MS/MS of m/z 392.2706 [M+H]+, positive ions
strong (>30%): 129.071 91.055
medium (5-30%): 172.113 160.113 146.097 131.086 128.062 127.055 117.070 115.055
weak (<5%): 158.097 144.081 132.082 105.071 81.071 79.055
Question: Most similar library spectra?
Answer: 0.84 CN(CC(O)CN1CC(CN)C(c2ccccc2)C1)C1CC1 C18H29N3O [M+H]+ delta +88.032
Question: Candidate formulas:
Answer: C17H35ClFN7 (+1.7 ppm), C23H38NO2P (-1.8 ppm), C25H33N3O (+2.5 ppm); 22 CHNOPSFCl formulas within 10 ppm
Question: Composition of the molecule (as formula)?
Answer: C25H33N3O
Question: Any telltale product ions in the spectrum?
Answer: 91.055 = benzyl/tropylium
Question: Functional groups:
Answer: amide; primary amine; tertiary amine; benzene ring; pyrrolidine
Question: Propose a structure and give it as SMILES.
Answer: NCC1CN(CC(=O)NC(c2ccccc2)C2CCCC2)CC1c1ccccc1
Question: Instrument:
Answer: Bruker timsTOF Pro 2
Question: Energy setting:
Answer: 60 eV
Question: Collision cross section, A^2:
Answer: 206.3
